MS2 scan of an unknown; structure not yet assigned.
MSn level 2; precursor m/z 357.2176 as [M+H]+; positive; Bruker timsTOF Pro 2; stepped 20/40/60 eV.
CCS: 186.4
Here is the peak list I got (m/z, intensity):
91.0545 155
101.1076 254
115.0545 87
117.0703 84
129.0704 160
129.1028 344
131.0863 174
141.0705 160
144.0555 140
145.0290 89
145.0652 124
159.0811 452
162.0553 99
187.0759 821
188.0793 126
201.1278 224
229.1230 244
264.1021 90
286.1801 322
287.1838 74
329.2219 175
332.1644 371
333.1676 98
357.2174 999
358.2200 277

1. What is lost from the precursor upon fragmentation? CO (carbon monoxide) to 329.2219
2. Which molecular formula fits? C21H28N2O3
3. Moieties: amide, lactam, benzene ring
4. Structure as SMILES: C(C)(C)c1ccc2c(c1)C1(CCO2)CC1C(=O)N1CCCNC(=O)C1C
